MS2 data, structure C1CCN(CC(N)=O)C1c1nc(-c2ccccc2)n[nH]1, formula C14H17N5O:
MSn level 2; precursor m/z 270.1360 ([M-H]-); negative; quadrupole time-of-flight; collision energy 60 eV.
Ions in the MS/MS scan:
115.043:15 115.055:7 116.051:6 140.051:7 141.045:7[C9H5N2-] 142.066:7 157.065:18 158.072:18[C9H8N3-] 169.052:22[C9H5N4-] 170.072:100[C10H8N3-] 182.060:14 183.080:4 184.088:9[C11H10N3-] 196.088:12[C12H10N3-] 197.083:4[C11H9N4-] 209.082:3[C12H9N4-]
